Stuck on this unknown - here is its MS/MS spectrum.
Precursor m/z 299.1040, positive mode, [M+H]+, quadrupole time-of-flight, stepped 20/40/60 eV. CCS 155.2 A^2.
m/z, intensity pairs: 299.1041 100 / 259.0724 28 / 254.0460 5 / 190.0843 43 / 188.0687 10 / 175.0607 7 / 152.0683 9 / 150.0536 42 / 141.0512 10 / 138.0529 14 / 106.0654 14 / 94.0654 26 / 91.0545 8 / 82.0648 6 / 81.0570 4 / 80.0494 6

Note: [M+H]+ assumed; M = 299.1040 - 1.0073 = 298.0967 Da.
Formula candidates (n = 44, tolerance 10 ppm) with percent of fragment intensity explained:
C9H11F5N6 +0.6 ppm, 100%
C13H15FN2O5 +0.8 ppm, 100%
C11H17F3N2O2S +1.5 ppm, 100%
C14H19FN2S2 -2.2 ppm, 100%
C9H14N8O2S +2.3 ppm, 100%
Both C11H17F3N2O2S and C9H11F5N6 account for the product ions equally. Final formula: C11H17F3N2O2S (+1.5 ppm, RDBE 3).
Interpretation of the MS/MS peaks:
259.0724 C8H14F3N2O2S+, loss of C3H4
190.0843 C9H11F3N+, loss of C2H7NO2S
150.0536 C6H7F3N+, loss of C5H11NO2S
141.0512 C8H7F2+, loss of C3H11FN2O2S
138.0529 C5H7F3N+, loss of C6H11NO2S
106.0654 C7H8N+, loss of C4H10F3NO2S
94.0654 C6H8N+, loss of C5H10F3NO2S
Fragment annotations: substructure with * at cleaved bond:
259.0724 *CN1CC(C(F)(F)F)C(S(=O)(=O)N(C)C)C1
190.0843 *C1CN(CCC#C)CC1C(F)(F)F
150.0536 *CN1CC(*)C(C(F)(F)F)C1
138.0529 *C1CN(*)CC1C(F)(F)F
Record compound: rac-(3R,4R)-1-(but-3-yn-1-yl)-N,N-dimethyl-4-(trifluoromethyl)pyrrolidine-3-sulfonamide [C11H17F3N2O2S] C#CCCN1CC(C(F)(F)F)C(S(=O)(=O)N(C)C)C1
Note: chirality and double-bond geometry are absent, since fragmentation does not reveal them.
